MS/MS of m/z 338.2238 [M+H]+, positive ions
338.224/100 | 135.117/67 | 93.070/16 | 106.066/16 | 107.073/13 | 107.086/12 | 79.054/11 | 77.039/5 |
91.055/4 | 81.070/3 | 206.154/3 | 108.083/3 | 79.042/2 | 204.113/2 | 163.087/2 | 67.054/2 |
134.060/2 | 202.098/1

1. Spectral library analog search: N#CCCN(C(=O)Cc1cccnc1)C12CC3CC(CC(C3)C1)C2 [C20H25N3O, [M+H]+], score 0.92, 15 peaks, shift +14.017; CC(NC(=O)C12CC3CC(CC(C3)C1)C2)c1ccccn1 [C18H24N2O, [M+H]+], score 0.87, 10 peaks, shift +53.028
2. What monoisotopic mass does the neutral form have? 337.2154
3. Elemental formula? C21H27N3O
4. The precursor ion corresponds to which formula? C21H28N3O+
5. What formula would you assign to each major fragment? 135.117 C10H15+; 107.086 C8H11+; 107.073 C7H9N+; 106.066 C7H8N+; 93.070 C7H9+; 91.055 C7H7+; 79.054 C6H7+; 77.039 C6H5+
6. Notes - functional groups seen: amide; nitrile; pyridine
7. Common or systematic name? N-(adamantan-1-yl)-N-(2-cyanoethyl)-2-(pyridin-3-yl)propanamide
8. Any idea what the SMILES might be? CC(C(=O)N(CCC#N)C12CC3CC(CC(C3)C1)C2)c1cccnc1
9. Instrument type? Bruker timsTOF Pro 2
10. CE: 20/40/60 eV combined
11. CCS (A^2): 185.4
